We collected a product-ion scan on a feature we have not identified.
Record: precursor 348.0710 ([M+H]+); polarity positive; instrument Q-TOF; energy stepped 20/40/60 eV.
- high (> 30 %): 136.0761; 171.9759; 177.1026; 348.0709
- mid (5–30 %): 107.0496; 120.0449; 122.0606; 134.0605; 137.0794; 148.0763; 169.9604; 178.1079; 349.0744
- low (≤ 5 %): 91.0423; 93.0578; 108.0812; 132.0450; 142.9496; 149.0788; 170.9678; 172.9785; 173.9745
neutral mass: 347.0633
precursor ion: C16H19BrN3O+
fragments: 177.1026 C10H13N2O+, 171.9759 C6H7BrN+, 136.0761 C8H10NO+
formula: C16H18BrN3O
rdbe: 9
groups: phenol, tertiary amine, aniline nitrogen, benzene ring, pyridine, piperazine, aryl bromide
smiles: Oc1ccccc1N1CCN(Cc2cncc(Br)c2)CC1
